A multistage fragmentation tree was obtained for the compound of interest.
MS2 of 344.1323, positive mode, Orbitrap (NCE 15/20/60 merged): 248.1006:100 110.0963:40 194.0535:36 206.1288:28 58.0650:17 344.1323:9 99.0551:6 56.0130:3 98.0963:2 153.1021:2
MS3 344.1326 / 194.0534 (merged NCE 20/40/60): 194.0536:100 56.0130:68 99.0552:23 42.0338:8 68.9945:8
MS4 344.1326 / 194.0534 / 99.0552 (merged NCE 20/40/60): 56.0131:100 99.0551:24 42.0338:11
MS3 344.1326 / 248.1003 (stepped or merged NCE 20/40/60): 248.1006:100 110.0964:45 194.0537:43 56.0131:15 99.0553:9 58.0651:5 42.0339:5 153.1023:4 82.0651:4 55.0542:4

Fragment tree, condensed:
C14H17F3N5O2+, minus C8H10N2O gives C6H7F3N3O+
C14H17F3N5O2+, minus C4H4N2O gives C10H13F3N3O+
Question: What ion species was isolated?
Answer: [M+H]+
Question: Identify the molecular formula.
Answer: C14H16F3N5O2
Question: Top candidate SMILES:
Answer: n1cccnc1OCC1CCCN(Cc2nnc(C(F)(F)F)o2)C1
